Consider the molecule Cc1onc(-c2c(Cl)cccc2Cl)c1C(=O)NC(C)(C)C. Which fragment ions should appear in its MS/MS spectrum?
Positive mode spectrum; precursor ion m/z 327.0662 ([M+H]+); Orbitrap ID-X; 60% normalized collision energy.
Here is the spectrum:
30-100%: 211.9662 [C9H4Cl2NO+] 183.9712 [C8H4Cl2N+]. 5-30%: 57.0696 [C4H9+] 43.0177. 0-5%: 156.9602.
